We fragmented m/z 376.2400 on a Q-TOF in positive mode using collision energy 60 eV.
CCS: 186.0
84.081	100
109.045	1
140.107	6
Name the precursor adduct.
[M+H]+
What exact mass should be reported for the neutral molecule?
375.2322
Q: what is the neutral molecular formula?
C21H30FN3O2
Annotation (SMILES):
CCC(=O)N1CCCCC1C(=O)N1CCCN(Cc2ccc(F)cc2)CC1
